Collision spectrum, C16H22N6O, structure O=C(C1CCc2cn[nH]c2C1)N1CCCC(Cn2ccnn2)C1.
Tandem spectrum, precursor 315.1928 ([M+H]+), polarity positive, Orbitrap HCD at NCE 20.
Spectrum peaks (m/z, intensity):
- + (0-5%): 44.0495 [C2H6N+]; 96.0807 [C6H10N+]; 287.1867
- ++ (5-30%): 98.0963 [C6H12N+]; 121.0760 [C7H9N2+]; 149.0708 [C8H9N2O+]; 246.1601 [C14H20N3O+]
- +++ (30-100%): 167.1291 [C8H15N4+]; 315.1926 [C16H23N6O+]
